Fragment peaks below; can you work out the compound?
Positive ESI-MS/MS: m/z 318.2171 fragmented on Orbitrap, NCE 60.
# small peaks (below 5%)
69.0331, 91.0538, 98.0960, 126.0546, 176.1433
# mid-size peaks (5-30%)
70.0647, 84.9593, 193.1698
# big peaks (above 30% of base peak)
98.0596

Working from [M+H]+: M = 318.2171 - 1.0073 = 317.2098 Da.
Note: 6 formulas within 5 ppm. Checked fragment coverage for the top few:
C13H28ClN7 +1.1 ppm, 23%
C18H27N3O2 -1.6 ppm, 94%
C11H24FN9O +3.3 ppm, 91%
Alternative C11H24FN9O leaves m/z 126.0546 unexplained; C18H27N3O2 annotates it as C6H8NO2+.
Looks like C18H27N3O2 is the answer: fragments fit, -1.6 ppm, RDBE 7.
Can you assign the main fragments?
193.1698 C12H21N2+, loss of C6H7NO2
126.0546 C6H8NO2+, loss of C12H20N2
98.0960 C6H12N+, loss of C12H16N2O2
98.0596 C5H8NO+, loss of C13H20N2O
70.0647 C4H8N+, loss of C14H20N2O2; pyrrolinium (proline/pyrrolidine immonium)
We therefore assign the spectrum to O=C1CCCN1CC(=O)N1N=C2CCCCC2C12CCCCC2, a compound of formula C18H27N3O2.
